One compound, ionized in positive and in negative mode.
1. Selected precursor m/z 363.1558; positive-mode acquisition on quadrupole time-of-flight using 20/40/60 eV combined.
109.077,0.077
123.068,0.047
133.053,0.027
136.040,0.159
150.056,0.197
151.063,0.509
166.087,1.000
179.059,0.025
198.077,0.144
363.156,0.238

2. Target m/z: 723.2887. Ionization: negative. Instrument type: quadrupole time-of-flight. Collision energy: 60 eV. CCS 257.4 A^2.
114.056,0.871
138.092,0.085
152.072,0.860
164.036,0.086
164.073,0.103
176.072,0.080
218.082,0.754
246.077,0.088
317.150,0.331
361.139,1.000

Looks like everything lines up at 362.1485 from 363.1558 as [M+H]+; 362.1480 from 723.2887 as [2M-H]- neutral.
{"formula": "C18H22N2O6", "fragments": "from the [M+H]+ precursor, 198.077 C9H12NO4+; 166.087 C9H12NO2+; 151.063 C8H9NO2+; 150.056 C8H8NO2+; 136.040 C7H6NO2+", "smiles": "COc1ccc(N2CC(C(=O)N3CCCC3C(=O)O)CC2=O)c(OC)c1"}
